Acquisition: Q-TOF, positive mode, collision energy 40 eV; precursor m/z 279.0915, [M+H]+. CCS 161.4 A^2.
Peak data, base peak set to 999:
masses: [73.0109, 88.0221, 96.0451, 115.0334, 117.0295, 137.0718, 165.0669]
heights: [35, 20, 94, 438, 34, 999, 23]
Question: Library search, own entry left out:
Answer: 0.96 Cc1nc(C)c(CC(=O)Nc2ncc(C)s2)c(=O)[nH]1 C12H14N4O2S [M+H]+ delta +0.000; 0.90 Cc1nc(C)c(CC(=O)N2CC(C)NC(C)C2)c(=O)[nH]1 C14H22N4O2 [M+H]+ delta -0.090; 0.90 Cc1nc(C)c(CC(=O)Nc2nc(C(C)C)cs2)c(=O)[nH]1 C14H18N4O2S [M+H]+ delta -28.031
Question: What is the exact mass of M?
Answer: 278.0837
Question: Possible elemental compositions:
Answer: C10H8F2N8 (+0.8 ppm), C6H13F3N4O5 (+1.5 ppm), C12H14N4O2S (+1.7 ppm), C7H15ClN8S (+4.8 ppm), C8H14N4O7 (-7.3 ppm); 35 CHNOPSFCl formulas within 10 ppm
Question: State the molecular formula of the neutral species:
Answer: C12H14N4O2S
Question: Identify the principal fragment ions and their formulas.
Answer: 137.0718 C7H9N2O+, 115.0334 C4H7N2S+
Question: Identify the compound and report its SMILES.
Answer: Cc1csc(NC(=O)Cc2c(C)nc(C)[nH]c2=O)n1
